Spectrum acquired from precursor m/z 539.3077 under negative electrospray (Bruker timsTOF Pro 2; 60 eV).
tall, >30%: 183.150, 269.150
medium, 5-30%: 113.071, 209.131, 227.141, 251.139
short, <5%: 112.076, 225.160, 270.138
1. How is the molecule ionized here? [2M-H]-
2. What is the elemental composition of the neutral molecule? C13H22N2O4
3. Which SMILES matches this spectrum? CC(=O)N1CCCC1C(=O)NC(C)(C)CCC(=O)O
